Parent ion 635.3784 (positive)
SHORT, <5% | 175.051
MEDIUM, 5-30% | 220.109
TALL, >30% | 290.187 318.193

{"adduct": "[2M+H]+", "neutral_mass": "317.1852", "formula": "C16H23N5O2", "fragments": "318.193 C16H24N5O2+", "smiles": "CC(C)C(C)N(CC)C(=O)c1ccc(OC)c(-n2cnnn2)c1", "instrument": "Bruker timsTOF Pro 2", "collision_energy": "20 eV", "ccs": "247.0"}
